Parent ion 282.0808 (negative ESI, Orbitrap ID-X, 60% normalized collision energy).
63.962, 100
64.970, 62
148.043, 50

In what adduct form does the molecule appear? [M-H]-
Molecular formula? C13H17NO4S
Identify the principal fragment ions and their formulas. 148.043 C5H10NO2S-, 64.970 HO2S-, 63.962 O2S-
The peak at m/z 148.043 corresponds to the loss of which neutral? C8H6O2
Molecular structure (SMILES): Cc1ccc(S(=O)(=O)N2CCCCC2)cc1C(=O)O
Name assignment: 2-methyl-5-(piperidin-1-ylsulfonyl)benzoic acid
